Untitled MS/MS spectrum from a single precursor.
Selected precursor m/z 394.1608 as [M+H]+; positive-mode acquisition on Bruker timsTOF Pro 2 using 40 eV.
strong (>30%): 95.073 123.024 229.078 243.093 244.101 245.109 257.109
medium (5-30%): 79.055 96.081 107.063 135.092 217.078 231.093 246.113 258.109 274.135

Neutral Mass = 393.1522
Precursor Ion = C19H25FN3O3S+
Formula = C19H24FN3O3S
Groups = sulfonamide; benzene ring; piperidine; aryl fluoride
Smiles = CCCCS(=O)(=O)N1CCC2(CC1)CC2c1nnc(-c2cccc(F)c2)o1
